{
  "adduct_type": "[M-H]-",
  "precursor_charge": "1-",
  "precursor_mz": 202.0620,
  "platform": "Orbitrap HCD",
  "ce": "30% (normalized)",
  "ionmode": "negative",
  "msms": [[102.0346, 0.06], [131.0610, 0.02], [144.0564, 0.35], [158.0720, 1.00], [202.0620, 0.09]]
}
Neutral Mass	203.0695
Candidate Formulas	C10H9N3O2 (-1.0 ppm), C7H13ClF3N (+2.0 ppm), C5H10ClN7 (+3.2 ppm)
Formula	C10H9N3O2
Neutral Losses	CO2 (carbon dioxide) to 158.0720
Smiles	c1(-c2ncnn2C)ccc(C(=O)O)cc1
Name	4-(1-methyl-1H-1,2,4-triazol-5-yl)benzoic acid
